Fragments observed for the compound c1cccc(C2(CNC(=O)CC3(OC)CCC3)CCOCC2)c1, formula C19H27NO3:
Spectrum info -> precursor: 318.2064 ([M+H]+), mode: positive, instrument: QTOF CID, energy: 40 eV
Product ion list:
- abundant (>30%): 91.0549 [C7H7+] / 129.0704 [C10H9+] / 157.1020 [C12H13+]
- less abundant (5-30%): 105.0339 [C7H5O+] / 115.0549 [C9H7+] / 128.0627 [C10H8+] / 131.0862 [C10H11+] / 142.0782 [C11H10+] / 143.0858 [C11H11+] / 145.1021 [C11H13+] / 172.0777 [C11H10NO+] / 218.1185 [C13H16NO2+]
Ion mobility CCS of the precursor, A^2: 177.6
